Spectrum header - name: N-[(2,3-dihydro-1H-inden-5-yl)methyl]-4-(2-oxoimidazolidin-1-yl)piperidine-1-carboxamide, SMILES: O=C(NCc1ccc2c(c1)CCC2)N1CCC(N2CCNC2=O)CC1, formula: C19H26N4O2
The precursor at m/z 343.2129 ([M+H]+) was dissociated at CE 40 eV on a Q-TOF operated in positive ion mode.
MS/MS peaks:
[131.086, 1.00]
[196.108, 0.14]
[91.055, 0.09]
[125.071, 0.09]
[152.084, 0.09]
[168.077, 0.06]
[137.061, 0.06]
[87.055, 0.05]
[84.081, 0.05]
[116.063, 0.04]
[153.103, 0.04]
[170.129, 0.03]
[129.070, 0.03]
[82.065, 0.02]
[115.055, 0.02]
Collision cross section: 182.1
